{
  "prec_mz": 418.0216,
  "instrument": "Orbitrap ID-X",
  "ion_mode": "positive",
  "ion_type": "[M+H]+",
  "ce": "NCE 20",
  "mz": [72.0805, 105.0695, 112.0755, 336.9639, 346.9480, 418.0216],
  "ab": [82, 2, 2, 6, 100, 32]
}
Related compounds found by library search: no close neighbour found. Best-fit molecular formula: C18H16BrN3O2S. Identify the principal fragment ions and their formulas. 346.9480 C14H8BrN2O2S+, 72.0805 C4H10N+. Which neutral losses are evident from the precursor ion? C4H9N (pyrrolidine) to 346.9480. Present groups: amide; benzene ring; pyrrolidine; thiophene; pyrimidine; aryl bromide. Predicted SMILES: O=C(Cn1cnc2scc(-c3ccc(Br)cc3)c2c1=O)N1CCCC1.
